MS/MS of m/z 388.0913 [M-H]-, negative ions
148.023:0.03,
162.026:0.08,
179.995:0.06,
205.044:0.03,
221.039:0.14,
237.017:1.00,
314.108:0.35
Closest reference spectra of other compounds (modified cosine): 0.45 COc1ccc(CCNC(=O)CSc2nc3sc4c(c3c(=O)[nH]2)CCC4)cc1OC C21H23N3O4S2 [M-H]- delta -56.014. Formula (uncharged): C17H19N5O2S2. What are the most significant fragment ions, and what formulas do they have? 237.017 C10H9N2OS2-; 205.044 C10H9N2OS-; 162.026 C8H6N2S-. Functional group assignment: amide; thioether; thiophene; pyrazole; pyrimidine. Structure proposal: Cc1cc(NC(=O)CSc2nc3sc4c(c3c(=O)n2C)CCC4)n(C)n1. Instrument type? Bruker timsTOF Pro 2. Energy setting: 40 eV. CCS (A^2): 213.8.
